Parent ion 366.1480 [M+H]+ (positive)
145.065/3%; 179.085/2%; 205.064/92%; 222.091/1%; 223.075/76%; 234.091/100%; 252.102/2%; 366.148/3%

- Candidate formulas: C17H23N3O4S (-0.6 ppm), C16H21FN5O2P (-2.6 ppm), C11H26Cl2FN5O3 (+2.9 ppm), C18H19N7S (-4.2 ppm); 44 CHNOPSFCl formulas within 5 ppm
- Predicted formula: C17H23N3O4S
- Assign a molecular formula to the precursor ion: C17H24N3O4S+
- Major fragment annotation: 205.064 C7H13N2O3S+, 145.065 C10H9O+
- SMILES: N(Cc1c(C)oc2ccccc12)C(=O)N1CCC(CS(N)(=O)=O)CC1
- Which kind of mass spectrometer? Orbitrap ID-X
- Which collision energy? 15% (normalized)
